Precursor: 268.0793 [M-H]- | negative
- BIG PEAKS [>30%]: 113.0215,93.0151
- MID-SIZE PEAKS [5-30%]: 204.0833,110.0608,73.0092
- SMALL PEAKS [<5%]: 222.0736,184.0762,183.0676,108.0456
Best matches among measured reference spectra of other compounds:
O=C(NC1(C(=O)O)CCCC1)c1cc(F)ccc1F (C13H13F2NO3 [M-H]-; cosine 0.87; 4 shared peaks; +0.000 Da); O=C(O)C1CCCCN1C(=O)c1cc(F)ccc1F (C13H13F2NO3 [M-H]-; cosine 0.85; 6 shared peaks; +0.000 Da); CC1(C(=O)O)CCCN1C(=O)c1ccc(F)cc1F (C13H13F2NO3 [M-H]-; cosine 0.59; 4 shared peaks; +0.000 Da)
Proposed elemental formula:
C13H13F2NO3
For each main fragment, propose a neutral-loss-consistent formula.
113.0215 C6H3F2-, 110.0608 C6H8NO-, 93.0151 C6H2F-
Connectivity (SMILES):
O=C(O)C1CCCCN1C(=O)c1cc(F)cc(F)c1
Which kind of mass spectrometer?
Bruker timsTOF Pro 2
Energy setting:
40 eV
CCS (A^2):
158.7
